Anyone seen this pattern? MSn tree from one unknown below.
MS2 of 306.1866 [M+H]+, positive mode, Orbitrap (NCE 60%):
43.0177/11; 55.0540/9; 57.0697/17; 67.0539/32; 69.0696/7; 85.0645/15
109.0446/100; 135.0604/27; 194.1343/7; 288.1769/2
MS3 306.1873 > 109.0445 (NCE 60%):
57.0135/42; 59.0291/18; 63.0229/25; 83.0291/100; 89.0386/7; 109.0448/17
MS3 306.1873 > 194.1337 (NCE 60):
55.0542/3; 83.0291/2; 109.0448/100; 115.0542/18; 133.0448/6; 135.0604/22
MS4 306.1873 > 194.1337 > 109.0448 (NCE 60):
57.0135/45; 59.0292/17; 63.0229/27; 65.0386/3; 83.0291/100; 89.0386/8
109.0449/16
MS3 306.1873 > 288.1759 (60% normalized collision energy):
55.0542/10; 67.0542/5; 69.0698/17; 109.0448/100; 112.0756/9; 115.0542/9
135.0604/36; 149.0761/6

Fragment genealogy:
C18H25FNO2+ -(C11H19NO2)-> C7H6F+
C18H25FNO2+ -(C6H8O2)-> C12H17FN+ -(C5H11N)-> C7H6F+
C18H25FNO2+ -(H2O)-> C18H23FNO+
formula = C18H24FNO2
smiles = O=C(C1CCOCC1)N1CCCCC(c2ccc(F)cc2)C1
